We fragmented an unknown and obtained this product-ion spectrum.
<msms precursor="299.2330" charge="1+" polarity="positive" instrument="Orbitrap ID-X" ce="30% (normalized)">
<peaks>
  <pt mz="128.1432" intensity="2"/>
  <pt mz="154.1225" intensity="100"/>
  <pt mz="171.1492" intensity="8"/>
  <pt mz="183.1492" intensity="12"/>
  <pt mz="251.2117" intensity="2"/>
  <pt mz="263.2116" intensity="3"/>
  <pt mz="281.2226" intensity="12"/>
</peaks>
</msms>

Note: [M+H]+ assumed; M = 299.2330 - 1.0073 = 298.2257 Da.
No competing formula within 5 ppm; C16H30N2O3 fits at +0.3 ppm with RDBE 3.
My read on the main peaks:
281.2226 C16H29N2O2+, loss of water (H2O)
263.2116 C16H27N2O+, loss of two waters (H4O2)
183.1492 C10H19N2O+, loss of C6H12O2
171.1492 C9H19N2O+, loss of C7H12O2
154.1225 C9H16NO+, loss of C7H15NO2
Solution: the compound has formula C16H30N2O3 and SMILES CC1(C)CCCN(C(=O)NCCC2(O)CCOCC2)CC1.
